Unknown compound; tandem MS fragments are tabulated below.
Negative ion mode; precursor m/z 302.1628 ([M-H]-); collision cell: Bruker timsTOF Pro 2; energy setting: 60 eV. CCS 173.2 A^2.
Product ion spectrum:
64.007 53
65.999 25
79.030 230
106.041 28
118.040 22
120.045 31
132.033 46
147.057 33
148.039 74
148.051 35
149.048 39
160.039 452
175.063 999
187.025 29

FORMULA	C15H21N5O2
SMILES	CCN(C(=O)CCc1nc2c(cnn2C)c(=O)[nH]1)C1CCC1
